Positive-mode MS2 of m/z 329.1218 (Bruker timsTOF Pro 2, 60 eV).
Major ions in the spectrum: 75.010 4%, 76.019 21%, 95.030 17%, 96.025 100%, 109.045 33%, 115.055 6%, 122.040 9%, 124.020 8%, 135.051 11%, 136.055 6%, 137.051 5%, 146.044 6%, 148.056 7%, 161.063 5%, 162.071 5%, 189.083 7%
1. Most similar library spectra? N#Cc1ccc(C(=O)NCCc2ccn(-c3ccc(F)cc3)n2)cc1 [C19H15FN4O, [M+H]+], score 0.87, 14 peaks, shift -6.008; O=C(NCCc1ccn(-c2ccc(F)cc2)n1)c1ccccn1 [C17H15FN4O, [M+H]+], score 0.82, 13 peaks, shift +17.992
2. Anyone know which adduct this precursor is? [M+H]+
3. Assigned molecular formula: C17H14F2N4O
4. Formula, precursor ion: C17H15F2N4O+
5. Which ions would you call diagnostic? 109.045 = fluorobenzyl
6. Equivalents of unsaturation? 12
7. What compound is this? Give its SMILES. O=C(NCCc1ccn(-c2ccc(F)cc2)n1)c1cncc(F)c1
